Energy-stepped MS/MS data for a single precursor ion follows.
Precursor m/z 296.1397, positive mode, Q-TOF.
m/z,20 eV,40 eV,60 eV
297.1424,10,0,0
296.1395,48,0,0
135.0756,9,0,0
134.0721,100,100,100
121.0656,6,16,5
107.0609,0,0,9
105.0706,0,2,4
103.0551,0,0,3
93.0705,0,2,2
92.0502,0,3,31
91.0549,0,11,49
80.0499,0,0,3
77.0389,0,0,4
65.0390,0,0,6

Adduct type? [M+H]+
Which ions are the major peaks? 134.0721 C7H8N3+; 121.0656 C8H9O+; 91.0549 C7H7+
Molecular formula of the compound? C17H17N3O2
Annotated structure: COc1ccccc1CCC(=O)Nc1nc2ccccc2[nH]1
What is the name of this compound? N-(1H-1,3-benzodiazol-2-yl)-3-(2-methoxyphenyl)propanamide
